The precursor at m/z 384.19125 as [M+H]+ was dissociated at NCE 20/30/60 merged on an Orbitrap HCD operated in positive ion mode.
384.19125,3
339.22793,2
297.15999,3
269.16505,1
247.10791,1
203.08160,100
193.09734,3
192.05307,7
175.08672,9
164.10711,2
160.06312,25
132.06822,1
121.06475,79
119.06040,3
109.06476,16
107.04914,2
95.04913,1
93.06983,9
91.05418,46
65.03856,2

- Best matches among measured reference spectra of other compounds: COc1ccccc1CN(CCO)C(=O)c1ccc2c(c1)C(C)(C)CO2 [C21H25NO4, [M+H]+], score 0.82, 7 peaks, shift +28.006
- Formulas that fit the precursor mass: C17H29F3NO3P (+0.7 ppm), C21H25N3O4 (-1.4 ppm), C14H25N9O2S (-3.2 ppm), C11H26ClF4N7O (+4.2 ppm); 35 CHNOPSFCl formulas within 5 ppm
- Neutral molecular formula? C21H25N3O4
- Precursor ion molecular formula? C21H26N3O4+
- Which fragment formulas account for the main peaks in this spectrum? 203.08160 C11H11N2O2+; 121.06475 C8H9O+; 91.05418 C7H7+
- Functional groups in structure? amide, lactam, alcohol, methoxy, aniline nitrogen, benzene ring
- Best-matching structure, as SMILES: N1C(=O)C(C)N(C)c2ccc(C(=O)N(CCO)Cc3ccccc3OC)cc21
